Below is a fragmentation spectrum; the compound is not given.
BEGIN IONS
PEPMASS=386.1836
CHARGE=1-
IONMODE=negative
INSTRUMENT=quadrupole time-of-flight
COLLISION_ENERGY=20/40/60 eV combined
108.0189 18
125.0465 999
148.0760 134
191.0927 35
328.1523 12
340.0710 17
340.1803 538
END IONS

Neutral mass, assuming [M+HCOO]-: 386.1836 - 44.9982 = 341.1854 Da.
Formula: C18H23N5O2, +0.7 ppm, RDBE 10 (one of 31 candidates at 10 ppm).
What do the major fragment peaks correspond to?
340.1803 C18H22N5O2-, loss of formic acid from the adduct (CH2O2)
191.0927 C9H11N4O-, loss of C10H13NO3
148.0760 C9H10NO-, loss of C10H14N4O3
125.0465 C4H5N4O-, loss of C15H19NO3
Substructure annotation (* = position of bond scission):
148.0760 *N(*)C(=O)c1c(C)cccc1C
125.0465 *n1cnc(C(N)=O)c1N
Solution: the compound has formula C18H23N5O2 and SMILES c1nc(C(N)=O)c(N)n1C1CCN(C(=O)c2c(C)cccc2C)CC1.
Isomers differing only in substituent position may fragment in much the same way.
